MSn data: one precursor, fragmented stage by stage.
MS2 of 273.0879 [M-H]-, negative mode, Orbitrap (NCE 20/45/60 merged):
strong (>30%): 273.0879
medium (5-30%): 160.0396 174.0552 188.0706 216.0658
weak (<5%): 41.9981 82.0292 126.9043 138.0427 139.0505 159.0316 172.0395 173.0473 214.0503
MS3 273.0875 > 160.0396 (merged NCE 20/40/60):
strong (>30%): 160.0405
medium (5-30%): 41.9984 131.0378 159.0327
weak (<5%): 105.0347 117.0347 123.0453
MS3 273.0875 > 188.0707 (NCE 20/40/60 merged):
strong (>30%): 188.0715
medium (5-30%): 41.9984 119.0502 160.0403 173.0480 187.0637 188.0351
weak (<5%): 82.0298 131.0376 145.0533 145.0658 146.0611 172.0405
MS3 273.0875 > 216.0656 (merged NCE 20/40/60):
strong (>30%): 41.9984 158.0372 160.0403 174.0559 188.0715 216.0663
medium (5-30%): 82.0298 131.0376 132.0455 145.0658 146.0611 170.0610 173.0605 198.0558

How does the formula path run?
C14H13N2O4- -(C5H7NO2)-> C9H6NO2-
C14H13N2O4- -(C3H3NO2)-> C11H10NO2-
C14H13N2O4- -(C2H3NO)-> C12H10NO3-
Neutral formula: C14H14N2O4. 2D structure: CN1C(=O)CCC(N2Cc3ccc(O)cc3C2=O)C1=O.
